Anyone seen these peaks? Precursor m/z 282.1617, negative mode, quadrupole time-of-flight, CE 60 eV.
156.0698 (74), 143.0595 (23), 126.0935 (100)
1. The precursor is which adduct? [M-H]-
2. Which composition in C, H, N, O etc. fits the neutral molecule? C17H21N3O
3. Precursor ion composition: C17H20N3O-
4. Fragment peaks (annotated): 156.0698 C10H8N2-; 126.0935 C7H12NO-
5. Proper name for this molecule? 2-cyclopentyl-N-[(5-phenyl-1H-imidazol-2-yl)methyl]acetamide
6. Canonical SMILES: O=C(CC1CCCC1)NCc1ncc(-c2ccccc2)[nH]1
